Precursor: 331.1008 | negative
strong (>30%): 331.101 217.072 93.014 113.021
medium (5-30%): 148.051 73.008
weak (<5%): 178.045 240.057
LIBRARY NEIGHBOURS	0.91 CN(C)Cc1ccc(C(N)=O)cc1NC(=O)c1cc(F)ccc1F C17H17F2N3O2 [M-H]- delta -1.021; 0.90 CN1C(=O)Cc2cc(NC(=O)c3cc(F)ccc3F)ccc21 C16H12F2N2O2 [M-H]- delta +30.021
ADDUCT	[M-H]-
FORMULA	C16H14F2N4O2
FRAGMENTS	217.072 C10H9N4O2-, 113.021 C6H3F2-, 93.014 C6H2F-
GROUPS	amide, lactam, benzene ring, pyridine, piperazine, aryl fluoride
SMILES	O=C1CN(c2ccc(NC(=O)c3cc(F)ccc3F)cn2)CCN1
NAME	2,5-difluoro-N-[6-(3-oxopiperazin-1-yl)pyridin-3-yl]benzamide
INSTRUMENT	Bruker timsTOF Pro 2
COLLISION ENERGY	20/40/60 eV combined
CCS	264.6
